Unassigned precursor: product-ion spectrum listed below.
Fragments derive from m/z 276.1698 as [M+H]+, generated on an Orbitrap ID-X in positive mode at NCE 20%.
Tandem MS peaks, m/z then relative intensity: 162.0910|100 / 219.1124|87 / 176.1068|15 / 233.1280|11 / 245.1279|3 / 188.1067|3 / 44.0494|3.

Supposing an [M+H]+ ion, M works out to 276.1698 - 1.0073 = 275.1625 Da.
Within 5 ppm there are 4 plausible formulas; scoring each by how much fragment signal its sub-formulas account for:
C10H22ClN7 0.0 ppm, 9%
C8H18FN9O +2.5 ppm, 54%
C15H21N3O2 -3.1 ppm, 100%
Looks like C15H21N3O2 is the answer: fragments fit, -3.1 ppm, RDBE 7.
Fragment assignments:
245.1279 C14H17N2O2+, loss of methylamine (CH5N)
233.1280 C13H17N2O2+, loss of C2H5N
219.1124 C12H15N2O2+, loss of C3H7N
188.1067 C12H14NO+, loss of C3H8N2O
176.1068 C11H14NO+, loss of C4H8N2O
162.0910 C10H12NO+, loss of C5H10N2O
Bond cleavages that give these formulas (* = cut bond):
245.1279 *C(=O)Oc1ccc2c(c1)C1(C)CCN(C)C1N2C
233.1280 *CC1(C)c2cc(OC(=O)NC)ccc2N(C)C1*
219.1124 *C1N(C)c2ccc(OC(=O)NC)cc2C1(*)C
Taken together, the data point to physostigmine (C15H21N3O2; CNC(=O)Oc1ccc2c(c1)C1(C)CCN(C)C1N2C).
What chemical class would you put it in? Indoles and derivatives / Pyrroloindoles
Reported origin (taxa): Physostigma venenosum, Streptomyces griseofuscus and 1 more
